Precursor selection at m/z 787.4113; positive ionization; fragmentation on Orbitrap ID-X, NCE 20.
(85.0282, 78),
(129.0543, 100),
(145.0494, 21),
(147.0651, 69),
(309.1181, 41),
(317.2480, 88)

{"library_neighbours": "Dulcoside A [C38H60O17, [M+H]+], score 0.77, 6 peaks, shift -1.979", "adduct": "[M+H]+", "formula": "C39H62O16", "smiles": "CC(=O)C1=CCC2C3CCC4CC(OC5OC(CO)C(OC6OC(C)C(O)C(O)C6O)C(O)C5OC5OC(CO)C(O)C(O)C5O)CCC4(C)C3CCC12C"}
